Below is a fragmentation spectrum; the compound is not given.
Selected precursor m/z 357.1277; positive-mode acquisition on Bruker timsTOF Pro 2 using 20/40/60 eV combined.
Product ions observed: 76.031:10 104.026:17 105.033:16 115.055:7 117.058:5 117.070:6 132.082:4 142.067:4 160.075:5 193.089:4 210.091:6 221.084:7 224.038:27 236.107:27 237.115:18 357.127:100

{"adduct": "[M+H]+", "formula": "C19H20N2O3S", "smiles": "O=C(c1cccc(S(=O)(=O)NC2CC2)c1)N1CCc2ccccc2C1", "name": "N-cyclopropyl-3-(1,2,3,4-tetrahydroisoquinoline-2-carbonyl)benzene-1-sulfonamide"}
